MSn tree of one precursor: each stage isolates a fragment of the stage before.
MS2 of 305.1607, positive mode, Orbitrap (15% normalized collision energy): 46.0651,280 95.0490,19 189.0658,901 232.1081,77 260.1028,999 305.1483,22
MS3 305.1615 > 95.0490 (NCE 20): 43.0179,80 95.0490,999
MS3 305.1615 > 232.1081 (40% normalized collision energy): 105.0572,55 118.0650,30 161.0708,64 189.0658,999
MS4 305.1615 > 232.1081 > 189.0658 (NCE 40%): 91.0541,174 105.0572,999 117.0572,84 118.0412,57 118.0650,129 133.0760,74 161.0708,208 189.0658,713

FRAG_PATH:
C15H21N4O3+ -(C3H7NO)-> C12H14N3O2+ -(C2H5N)-> C10H9N2O2+
By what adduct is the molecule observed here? [M+H]+. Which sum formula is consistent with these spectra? C15H20N4O3. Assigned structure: C1(=O)NCCN1c1ccc(C(=O)NC(C)C(=O)N(C)C)cc1.
